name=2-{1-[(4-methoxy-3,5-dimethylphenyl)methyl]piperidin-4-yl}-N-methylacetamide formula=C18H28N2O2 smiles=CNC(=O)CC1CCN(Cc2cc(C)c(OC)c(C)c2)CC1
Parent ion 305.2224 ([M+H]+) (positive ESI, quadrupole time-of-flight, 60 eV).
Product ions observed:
Mass,Relative,annotation
77.0391,179,C6H5+
79.0549,190,C6H7+
91.0548,609,C7H7+
103.0547,184,C8H7+
105.0702,722,C8H9+
106.0777,373,C8H10+
115.0543,27,C9H7+
117.0699,32,C9H9+
119.0494,25,C8H7O+
119.0859,48,C9H11+
133.0654,180,C9H9O+
134.0731,522,C9H10O+
149.0967,1000,C10H13O+
